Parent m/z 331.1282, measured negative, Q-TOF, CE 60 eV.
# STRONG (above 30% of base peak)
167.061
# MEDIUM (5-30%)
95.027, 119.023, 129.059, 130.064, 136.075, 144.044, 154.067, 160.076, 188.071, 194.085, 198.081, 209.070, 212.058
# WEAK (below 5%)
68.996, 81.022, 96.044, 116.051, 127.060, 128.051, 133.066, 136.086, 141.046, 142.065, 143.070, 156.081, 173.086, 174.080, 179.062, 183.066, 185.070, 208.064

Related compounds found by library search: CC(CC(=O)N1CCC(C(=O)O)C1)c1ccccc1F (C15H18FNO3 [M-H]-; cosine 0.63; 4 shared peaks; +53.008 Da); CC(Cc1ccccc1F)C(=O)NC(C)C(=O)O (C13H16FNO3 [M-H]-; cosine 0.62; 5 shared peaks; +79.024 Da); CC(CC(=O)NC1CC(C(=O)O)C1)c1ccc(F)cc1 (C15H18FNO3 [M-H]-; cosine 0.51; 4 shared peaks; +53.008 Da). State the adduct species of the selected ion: [M-H]-. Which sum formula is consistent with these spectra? C15H19F3N2O3. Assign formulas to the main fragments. 160.076 C10H10NO-; 144.044 C9H6NO-; 136.075 C8H10NO-. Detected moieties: amide, methoxy, tertiary amine, benzene ring, morpholine, trifluoromethyl. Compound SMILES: COCc1cccc(NC(=O)C2COCCN2CC(F)(F)F)c1. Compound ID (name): N-[3-(methoxymethyl)phenyl]-4-(2,2,2-trifluoroethyl)morpholine-3-carboxamide.
